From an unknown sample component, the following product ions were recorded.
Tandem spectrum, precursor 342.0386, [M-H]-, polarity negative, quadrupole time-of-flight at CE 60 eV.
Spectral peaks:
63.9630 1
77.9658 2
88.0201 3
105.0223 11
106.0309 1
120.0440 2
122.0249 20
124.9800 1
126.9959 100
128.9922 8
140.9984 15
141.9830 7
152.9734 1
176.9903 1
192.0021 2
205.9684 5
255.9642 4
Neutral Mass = 343.0457
Precursor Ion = C12H15ClF2NO4S-
Fragments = 255.9642 C10H4ClFNO2S-, 205.9684 C6H5ClNO3S-, 126.9959 C6H4ClO-
Formula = C12H16ClF2NO4S
Rdbe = 4
Groups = alcohol, sulfonamide, benzene ring, aryl chloride
Smiles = CCCC(O)CNS(=O)(=O)c1ccc(OC(F)F)c(Cl)c1
